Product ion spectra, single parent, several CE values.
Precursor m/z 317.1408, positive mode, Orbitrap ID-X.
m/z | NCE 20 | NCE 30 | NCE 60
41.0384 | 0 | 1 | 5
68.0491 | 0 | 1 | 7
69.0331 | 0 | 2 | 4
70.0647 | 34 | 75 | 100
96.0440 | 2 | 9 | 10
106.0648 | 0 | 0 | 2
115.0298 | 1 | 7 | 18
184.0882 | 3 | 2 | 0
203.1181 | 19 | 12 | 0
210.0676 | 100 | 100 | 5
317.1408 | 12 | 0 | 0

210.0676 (C9H9FN3O2+) is most intense at low collision energy but is overtaken by 70.0647 (C4H8N+) at high collision energy.
Note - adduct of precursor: [M+H]+. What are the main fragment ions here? 210.0676 C9H9FN3O2+; 203.1181 C12H15N2O+; 115.0298 C4H4FN2O+; 96.0440 C5H6NO+; 70.0647 C4H8N+. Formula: C16H17FN4O2. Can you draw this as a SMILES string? Cc1ccc(NC(=O)N2CCC(Oc3ncc(F)cn3)C2)cc1.
